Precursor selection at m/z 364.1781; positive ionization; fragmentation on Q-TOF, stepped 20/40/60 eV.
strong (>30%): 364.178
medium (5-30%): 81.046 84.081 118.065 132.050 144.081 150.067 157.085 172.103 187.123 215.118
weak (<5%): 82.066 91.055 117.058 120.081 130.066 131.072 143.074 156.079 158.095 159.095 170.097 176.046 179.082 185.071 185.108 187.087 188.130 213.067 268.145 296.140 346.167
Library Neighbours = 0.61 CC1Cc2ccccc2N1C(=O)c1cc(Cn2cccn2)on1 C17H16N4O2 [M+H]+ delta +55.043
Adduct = [M+H]+
Candidate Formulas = C20H21N5O2 (+3.6 ppm), C11H27ClFN5O5 (+6.5 ppm), C10H27FN5O6P (+7.0 ppm); 52 CHNOPSFCl formulas within 10 ppm
Formula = C20H21N5O2
Fragments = 215.118 C13H15N2O+, 144.081 C10H10N+, 118.065 C8H8N+
Diagnostic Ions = 91.055 = benzyl/tropylium
Smiles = O=C(c1cc(Cn2cccn2)on1)N1CC2CCCN2Cc2ccccc21
